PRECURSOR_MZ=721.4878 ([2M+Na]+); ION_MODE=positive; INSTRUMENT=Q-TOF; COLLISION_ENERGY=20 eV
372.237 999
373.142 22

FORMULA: C18H31N5O2
FRAGMENTS: 372.237 C18H31N5NaO2+
